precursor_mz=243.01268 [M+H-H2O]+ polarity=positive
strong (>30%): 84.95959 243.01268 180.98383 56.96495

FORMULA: C9H13BrN2O2
INSTRUMENT: Orbitrap ID-X
COLLISION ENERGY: NCE 20/30/60 merged
